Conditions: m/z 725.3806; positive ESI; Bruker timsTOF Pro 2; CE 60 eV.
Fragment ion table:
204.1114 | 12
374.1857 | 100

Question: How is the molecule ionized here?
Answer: [2M+Na]+
Question: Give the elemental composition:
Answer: C21H25N3O2
Question: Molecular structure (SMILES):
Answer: n1oc(C(NC(=O)C2CC23CCc2ccccc23)C(C)C)nc1C1CC1
